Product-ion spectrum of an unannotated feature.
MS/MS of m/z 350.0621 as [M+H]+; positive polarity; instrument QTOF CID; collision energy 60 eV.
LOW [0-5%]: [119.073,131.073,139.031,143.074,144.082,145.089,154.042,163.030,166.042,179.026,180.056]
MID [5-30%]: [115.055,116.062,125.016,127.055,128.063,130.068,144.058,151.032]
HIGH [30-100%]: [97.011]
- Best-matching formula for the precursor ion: C17H17ClNO3S+
- Formula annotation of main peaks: 128.063 C10H8+, 127.055 C10H7+, 97.011 C5H5S+
- m/z 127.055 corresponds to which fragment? C10H7+
- Name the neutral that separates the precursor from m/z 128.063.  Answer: C7H9ClNO3S
- Which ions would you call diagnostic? 125.016 = chlorobenzyl
- Empirical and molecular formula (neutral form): C17H16ClNO3S
- Functional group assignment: carboxylic acid, amide, benzene ring, pyrrolidine, thiophene, aryl chloride
- Structure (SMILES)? c1(Cl)ccc(C2CN(C(=O)Cc3ccsc3)CC2C(=O)O)cc1
- So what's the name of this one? (3S,4R)-4-(4-chlorophenyl)-1-[2-(thiophen-3-yl)acetyl]pyrrolidine-3-carboxylic acid
